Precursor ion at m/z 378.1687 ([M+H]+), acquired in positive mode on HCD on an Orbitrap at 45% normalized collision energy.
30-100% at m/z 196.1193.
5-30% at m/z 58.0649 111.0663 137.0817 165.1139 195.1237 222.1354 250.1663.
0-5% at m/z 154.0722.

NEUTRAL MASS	377.1619
FRAGMENTS	250.1663 C12H20N5O+, 222.1354 C10H16N5O+, 196.1193 C8H14N5O+, 137.0817 C6H9N4+, 111.0663 C4H7N4+
FORMULA	C18H24ClN5O2
RDBE	9
SMILES	CC(C)NC(=O)c1nnc(N2CCC(Oc3ccccc3Cl)CC2)n1C
